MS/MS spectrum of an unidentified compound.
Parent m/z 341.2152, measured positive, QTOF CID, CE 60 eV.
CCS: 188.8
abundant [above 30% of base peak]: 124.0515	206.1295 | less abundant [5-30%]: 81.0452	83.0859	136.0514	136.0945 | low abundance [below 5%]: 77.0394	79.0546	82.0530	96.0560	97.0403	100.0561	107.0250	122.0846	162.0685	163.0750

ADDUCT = [M+H]+
NEUTRAL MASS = 340.2075
PRECURSOR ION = C17H27F2N4O+
FRAGMENTS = 206.1295 C11H16N3O+, 136.0945 C6H12F2N+, 124.0515 C5H6N3O+, 83.0859 C6H11+, 81.0452 C4H5N2+
FORMULA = C17H26F2N4O
RDBE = 6
GROUPS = urea; piperidine; pyrazole
SMILES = Cn1cc(NC(=O)N2CCC(C(F)F)CC2)c(C2CCCCC2)n1
